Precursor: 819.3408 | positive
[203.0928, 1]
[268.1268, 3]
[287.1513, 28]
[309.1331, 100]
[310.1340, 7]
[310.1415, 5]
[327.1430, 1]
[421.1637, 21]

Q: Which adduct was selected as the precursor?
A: [2M+Na]+
Q: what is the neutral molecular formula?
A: C21H23FN4O3
Q: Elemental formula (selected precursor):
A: C42H46F2N8NaO6+
Q: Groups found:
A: amide; benzene ring; pyrimidine; aryl fluoride
Q: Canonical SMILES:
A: Cc1c(C)n(CC2CCCO2)c2ncnc(NC(=O)COc3ccccc3F)c12
Q: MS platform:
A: Bruker timsTOF Pro 2
Q: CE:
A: 60 eV
Q: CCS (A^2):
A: 291.4
